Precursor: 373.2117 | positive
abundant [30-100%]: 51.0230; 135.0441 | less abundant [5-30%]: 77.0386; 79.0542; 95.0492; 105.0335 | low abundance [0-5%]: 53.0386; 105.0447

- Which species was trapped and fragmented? [M+H]+
- Empirical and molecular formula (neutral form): C21H28N2O4
- formula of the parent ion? C21H29N2O4+
- Key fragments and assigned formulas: 135.0441 C8H7O2+; 105.0447 C6H5N2+; 105.0335 C7H5O+; 95.0492 C6H7O+; 79.0542 C6H7+; 77.0386 C6H5+; 51.0230 C4H3+
- Which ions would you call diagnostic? 135.0441 = methylenedioxybenzyl or methoxybenzoyl; 77.0386 = phenyl
- Functional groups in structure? amide, lactam, benzene ring
- Assigned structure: CN1CCC(C(=O)N(Cc2ccc3c(c2)OCO3)C2CCCCC2)CC1=O
- Instrument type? Orbitrap ID-X, MSn scans merged into one pseudo-MS2
- Collision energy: stepped or merged NCE 15/20/40/60
